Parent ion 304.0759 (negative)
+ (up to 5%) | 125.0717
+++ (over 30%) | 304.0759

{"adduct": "[M-H]-", "formula": "C14H15N3O3S", "precursor_ion": "C14H14N3O3S-", "smiles": "CC(C)(C)C(=O)Nc1nnc(-c2ccc3c(c2)OCO3)s1", "instrument": "Orbitrap ID-X", "collision_energy": "20% (normalized)"}
